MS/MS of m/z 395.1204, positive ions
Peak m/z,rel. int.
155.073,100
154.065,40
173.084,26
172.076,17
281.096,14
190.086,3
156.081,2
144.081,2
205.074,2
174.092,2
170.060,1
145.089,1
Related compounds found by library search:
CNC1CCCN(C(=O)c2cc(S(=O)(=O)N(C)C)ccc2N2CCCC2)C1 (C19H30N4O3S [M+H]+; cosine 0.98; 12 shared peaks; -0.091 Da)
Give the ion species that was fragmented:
[M+H]+
Molecular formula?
C17H22N4O3S2
Chemical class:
Phenylpyrrolidines
Can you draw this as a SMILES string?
Cc1cnc(NC(=O)c2cc(S(=O)(=O)N(C)C)ccc2N2CCCC2)s1
Instrument:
Orbitrap ID-X
Which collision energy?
NCE 60
